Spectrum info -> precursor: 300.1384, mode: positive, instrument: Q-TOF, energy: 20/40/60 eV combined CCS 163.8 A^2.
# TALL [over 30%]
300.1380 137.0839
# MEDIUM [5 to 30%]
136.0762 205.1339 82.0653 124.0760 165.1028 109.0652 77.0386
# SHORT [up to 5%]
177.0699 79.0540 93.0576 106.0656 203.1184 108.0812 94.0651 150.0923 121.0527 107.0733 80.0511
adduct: [M+H]+
neutral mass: 299.1304
precursor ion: C13H22N3O3S+
fragments: 205.1339 C12H17N2O+, 177.0699 C6H13N2O2S+, 165.1028 C9H13N2O+, 137.0839 C8H11NO+, 136.0762 C8H10NO+, 124.0760 C7H10NO+, 82.0653 C5H8N+, 77.0386 C6H5+
formula: C13H21N3O3S
rdbe: 5
groups: methoxy; tertiary amine; sulfonamide; pyridine; pyrrolidine
smiles: CNS(=O)(=O)C1CCN(Cc2cc(OC)cc(C)n2)C1
name: 1-[(4-methoxy-6-methylpyridin-2-yl)methyl]-N-methylpyrrolidine-3-sulfonamide
